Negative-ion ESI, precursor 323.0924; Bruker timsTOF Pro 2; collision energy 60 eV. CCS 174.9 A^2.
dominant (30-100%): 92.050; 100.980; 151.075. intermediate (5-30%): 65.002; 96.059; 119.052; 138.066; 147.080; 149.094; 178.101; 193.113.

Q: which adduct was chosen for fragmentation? [M-H]-
Formula: C14H17ClN4O3
Any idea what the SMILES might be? COCc1n[nH]c(C2CCCCN2C(=O)c2ccoc2Cl)n1
